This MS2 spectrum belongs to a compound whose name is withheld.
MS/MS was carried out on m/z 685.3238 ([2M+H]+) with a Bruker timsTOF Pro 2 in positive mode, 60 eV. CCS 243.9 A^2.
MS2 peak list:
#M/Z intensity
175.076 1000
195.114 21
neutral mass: 342.1580
precursor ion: C38H45N4O8+
fragments: 175.076 C11H11O2+
formula: C19H22N2O4
rdbe: 10
groups: amide, lactam, methoxy, benzene ring, furan
smiles: COc1cccc2cc(C(C)NC(=O)C3CC(=O)N(C4CC4)C3)oc12
